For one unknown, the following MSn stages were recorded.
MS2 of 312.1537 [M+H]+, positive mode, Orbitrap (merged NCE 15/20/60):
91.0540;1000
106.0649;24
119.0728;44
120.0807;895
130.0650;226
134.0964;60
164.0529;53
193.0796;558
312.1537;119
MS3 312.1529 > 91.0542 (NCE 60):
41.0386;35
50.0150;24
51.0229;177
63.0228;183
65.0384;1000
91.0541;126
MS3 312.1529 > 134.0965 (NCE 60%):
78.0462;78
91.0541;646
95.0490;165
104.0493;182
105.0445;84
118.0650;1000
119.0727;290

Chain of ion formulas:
C18H22N3S+ -(C11H15N3S)-> C7H7+
C18H22N3S+ -(C9H10N2S)-> C9H12N+
Question: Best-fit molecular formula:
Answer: C18H21N3S
Question: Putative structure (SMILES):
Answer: C1(=S)NCN(Cc2ccccc2)CN1c1ccccc1CC
